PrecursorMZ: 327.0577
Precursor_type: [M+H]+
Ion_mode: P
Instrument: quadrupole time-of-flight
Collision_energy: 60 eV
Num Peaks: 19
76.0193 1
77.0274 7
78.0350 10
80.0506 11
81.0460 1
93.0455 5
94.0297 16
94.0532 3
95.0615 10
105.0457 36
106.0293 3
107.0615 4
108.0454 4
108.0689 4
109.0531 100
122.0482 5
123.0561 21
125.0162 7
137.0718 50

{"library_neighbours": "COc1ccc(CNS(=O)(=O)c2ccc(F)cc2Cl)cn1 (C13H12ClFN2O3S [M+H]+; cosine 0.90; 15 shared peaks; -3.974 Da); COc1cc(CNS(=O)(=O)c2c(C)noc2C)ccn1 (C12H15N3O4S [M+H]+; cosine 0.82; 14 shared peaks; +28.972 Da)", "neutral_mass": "326.0492", "formula": "C14H15ClN2O3S", "smiles": "c1(Cl)ccccc1CS(=O)(=O)NCc1ccnc(OC)c1"}
